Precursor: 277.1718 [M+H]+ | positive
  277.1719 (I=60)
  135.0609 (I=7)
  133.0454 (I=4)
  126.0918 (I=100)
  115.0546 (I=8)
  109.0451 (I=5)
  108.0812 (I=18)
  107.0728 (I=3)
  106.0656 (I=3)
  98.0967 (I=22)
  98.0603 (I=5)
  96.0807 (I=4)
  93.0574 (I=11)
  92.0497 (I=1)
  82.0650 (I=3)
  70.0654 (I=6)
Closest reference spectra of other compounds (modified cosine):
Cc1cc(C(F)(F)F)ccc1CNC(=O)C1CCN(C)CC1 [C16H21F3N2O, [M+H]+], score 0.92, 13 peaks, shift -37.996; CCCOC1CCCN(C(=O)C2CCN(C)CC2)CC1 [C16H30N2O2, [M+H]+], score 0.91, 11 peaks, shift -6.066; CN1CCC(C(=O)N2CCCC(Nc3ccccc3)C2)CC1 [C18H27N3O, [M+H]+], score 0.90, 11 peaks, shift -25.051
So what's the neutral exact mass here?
276.1638
Formula:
C16H21FN2O
Note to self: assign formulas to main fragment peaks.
135.0609 C9H8F+, 126.0918 C7H12NO+, 115.0546 C9H7+, 109.0451 C7H6F+, 108.0812 C7H10N+, 98.0967 C6H12N+, 93.0574 C6H7N+, 70.0654 C4H8N+
How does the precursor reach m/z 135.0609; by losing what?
C7H14N2O
Identified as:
N-[(1R,2S)-2-(3-fluorophenyl)cyclopropyl]-1-methylpiperidine-4-carboxamide
Structure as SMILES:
CN1CCC(C(=O)NC2CC2c2cccc(F)c2)CC1
MS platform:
Bruker timsTOF Pro 2
CE:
20/40/60 eV combined
CCS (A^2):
171.5
